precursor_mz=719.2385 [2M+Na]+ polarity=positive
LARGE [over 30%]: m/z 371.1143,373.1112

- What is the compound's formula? C18H21ClN2O3
- MS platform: Bruker timsTOF Pro 2
- Energy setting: 40 eV
- CCS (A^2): 271.4
